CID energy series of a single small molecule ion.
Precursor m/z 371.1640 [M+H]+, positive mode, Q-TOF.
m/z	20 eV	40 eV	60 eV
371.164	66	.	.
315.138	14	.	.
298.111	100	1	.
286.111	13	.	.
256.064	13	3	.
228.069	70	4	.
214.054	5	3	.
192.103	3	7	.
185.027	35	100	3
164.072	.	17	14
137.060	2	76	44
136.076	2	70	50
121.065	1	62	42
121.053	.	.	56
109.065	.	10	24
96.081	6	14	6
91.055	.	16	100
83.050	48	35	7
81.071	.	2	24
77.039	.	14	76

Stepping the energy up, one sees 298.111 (C14H20NO4S+) lose its lead to 91.055 (C7H7+).
FORMULA: C17H26N2O5S
SMILES: CCC(=O)NCc1cc(S(=O)(=O)N(C)CC2CCOC2)ccc1OC
